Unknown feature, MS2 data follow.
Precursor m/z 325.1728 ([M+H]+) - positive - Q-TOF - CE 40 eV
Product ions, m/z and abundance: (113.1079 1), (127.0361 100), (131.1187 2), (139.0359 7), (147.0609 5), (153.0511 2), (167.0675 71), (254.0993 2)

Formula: C17H22F2N2O2
Smiles: O=C(N1CCN(CCO)CC1)C1(c2c(F)cccc2F)CCC1
Name: 2-{4-[1-(2,6-difluorophenyl)cyclobutanecarbonyl]piperazin-1-yl}ethan-1-ol
